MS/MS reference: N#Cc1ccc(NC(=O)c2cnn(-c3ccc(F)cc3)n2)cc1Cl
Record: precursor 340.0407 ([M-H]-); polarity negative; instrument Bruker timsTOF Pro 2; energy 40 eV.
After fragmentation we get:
90.034 <2> C6H4N-
110.041 <100>
115.030 <5> C7H3N2-
135.036 <37>
151.007 <12> C7H4ClN2-
162.047 <4> C8H5FN3-
176.987 <3> C8H2ClN2O-
183.013 <5>
CCS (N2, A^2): 179.2
